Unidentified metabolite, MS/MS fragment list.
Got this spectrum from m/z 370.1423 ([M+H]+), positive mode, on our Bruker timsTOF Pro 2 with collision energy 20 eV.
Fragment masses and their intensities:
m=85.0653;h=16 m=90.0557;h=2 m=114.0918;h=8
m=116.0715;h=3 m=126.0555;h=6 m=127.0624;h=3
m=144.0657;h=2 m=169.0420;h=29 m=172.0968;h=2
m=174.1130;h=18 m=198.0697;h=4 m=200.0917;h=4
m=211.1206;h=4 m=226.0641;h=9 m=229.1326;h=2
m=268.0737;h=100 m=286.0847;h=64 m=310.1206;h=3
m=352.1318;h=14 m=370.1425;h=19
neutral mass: 369.1343
formula: C18H24ClNO5
rdbe: 7
groups: carboxylic acid, amide, benzene ring, aryl chloride
smiles: O=C(O)CCN(C(=O)C(C)Oc1ccc(Cl)cc1C)C1CCOCC1
